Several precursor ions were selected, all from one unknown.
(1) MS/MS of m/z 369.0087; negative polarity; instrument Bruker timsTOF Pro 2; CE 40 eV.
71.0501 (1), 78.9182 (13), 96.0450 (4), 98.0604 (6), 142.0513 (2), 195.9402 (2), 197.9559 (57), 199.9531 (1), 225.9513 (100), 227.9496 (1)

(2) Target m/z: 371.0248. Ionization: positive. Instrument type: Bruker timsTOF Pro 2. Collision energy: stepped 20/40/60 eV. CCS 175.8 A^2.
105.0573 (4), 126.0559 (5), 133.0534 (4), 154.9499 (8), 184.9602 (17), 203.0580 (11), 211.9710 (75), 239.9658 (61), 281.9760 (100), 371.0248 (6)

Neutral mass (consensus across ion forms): 370.0160 from 369.0087 as [M-H]-, 370.0175 from 371.0248 as [M+H]+
formula	C14H15BrN2O5
fragments	from the [M+H]+ precursor, 281.9760 C11H9BrNO3+, 239.9658 C9H7BrNO2+, 211.9710 C8H7BrNO+, 184.9602 C7H6BrO+, 154.9499 C6H4Br+
smiles	CN(CC(=O)O)C(=O)CCN1C(=O)COc2cc(Br)ccc21
